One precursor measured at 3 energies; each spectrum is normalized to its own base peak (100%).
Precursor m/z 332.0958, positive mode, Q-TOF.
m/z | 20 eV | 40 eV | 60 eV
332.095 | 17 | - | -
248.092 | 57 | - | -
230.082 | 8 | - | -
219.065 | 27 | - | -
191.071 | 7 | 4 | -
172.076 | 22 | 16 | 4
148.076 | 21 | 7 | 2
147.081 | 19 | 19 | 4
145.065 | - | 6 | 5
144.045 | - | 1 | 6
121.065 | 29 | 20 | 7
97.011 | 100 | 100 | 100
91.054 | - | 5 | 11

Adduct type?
[M+H]+
So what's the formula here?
C17H17NO4S
Q: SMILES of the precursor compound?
COc1ccc(C2C(C(=O)O)CC(=O)N2Cc2ccsc2)cc1
